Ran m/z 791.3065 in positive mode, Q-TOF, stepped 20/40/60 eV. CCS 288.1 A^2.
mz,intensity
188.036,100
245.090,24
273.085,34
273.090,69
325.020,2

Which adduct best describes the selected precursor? [2M+H]+
Candidate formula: C21H21N3O5
Hydrogen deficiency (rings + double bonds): 13
Deduced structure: CCN(CC(=O)Nc1ccc(OC)cc1)C(=O)c1ccc2c(c1)C(=O)N(C)C2=O
